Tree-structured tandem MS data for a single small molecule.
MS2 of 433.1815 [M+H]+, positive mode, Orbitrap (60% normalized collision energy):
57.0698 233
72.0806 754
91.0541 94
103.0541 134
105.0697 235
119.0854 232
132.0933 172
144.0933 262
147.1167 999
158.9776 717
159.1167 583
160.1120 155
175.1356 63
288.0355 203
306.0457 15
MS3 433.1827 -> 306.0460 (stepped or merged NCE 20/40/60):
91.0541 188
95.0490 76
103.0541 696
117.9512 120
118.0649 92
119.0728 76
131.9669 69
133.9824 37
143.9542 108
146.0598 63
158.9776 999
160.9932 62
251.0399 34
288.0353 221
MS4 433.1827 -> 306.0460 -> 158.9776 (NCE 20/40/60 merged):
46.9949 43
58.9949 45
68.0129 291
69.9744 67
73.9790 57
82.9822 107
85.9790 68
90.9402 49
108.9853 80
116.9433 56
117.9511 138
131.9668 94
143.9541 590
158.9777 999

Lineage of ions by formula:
C22H30ClN4OS+ -(C8H17N)-> C14H13ClN3OS+ -(C9H9NO)-> C5H4ClN2S+
Formula	C22H29ClN4OS
Smiles	CSc1ncc(Cl)c(C(=O)NCC(c2ccc(C(C)(C)C)cc2)N2CCCC2)n1
